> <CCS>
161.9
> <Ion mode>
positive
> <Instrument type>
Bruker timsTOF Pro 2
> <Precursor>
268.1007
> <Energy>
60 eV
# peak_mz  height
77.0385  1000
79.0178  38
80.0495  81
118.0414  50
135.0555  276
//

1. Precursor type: [M+H]+
2. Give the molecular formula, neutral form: C11H11F2N5O
3. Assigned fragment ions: 135.0555 C7H7N2O+
4. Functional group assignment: amide; pyrazole
5. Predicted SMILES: O=C(Nc1cnn(C(F)F)c1)c1cc(C2CC2)[nH]n1
6. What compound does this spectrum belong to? 5-cyclopropyl-N-[1-(difluoromethyl)-1H-pyrazol-4-yl]-1H-pyrazole-3-carboxamide
